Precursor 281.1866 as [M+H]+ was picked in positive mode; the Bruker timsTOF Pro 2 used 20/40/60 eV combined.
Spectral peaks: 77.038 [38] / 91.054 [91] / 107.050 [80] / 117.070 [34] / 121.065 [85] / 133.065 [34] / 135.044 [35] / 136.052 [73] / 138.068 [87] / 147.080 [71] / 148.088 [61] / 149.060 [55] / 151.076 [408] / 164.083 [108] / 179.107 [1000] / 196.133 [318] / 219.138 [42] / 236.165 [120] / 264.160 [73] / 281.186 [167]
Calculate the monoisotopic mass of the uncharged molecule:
280.1787
Label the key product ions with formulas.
236.165 C14H22NO2+; 196.133 C11H18NO2+; 179.107 C11H15O2+; 164.083 C10H12O2+; 151.076 C9H11O2+; 138.068 C8H10O2+; 121.065 C8H9O+; 91.054 C7H7+
Formula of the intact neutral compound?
C15H24N2O3
What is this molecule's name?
2-amino-N-[1-(3,4-dimethoxyphenyl)propan-2-yl]-2-methylpropanamide
Elucidated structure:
COc1ccc(CC(C)NC(=O)C(C)(C)N)cc1OC
